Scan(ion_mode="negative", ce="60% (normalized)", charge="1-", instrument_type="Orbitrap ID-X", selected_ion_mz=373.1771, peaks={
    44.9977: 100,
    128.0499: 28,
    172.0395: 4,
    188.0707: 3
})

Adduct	[M+HCOO]-
Formula	C19H24N2O3
Smiles	COC(=O)c1cn(CC(=O)NC2CCCCCC2)c2ccccc12
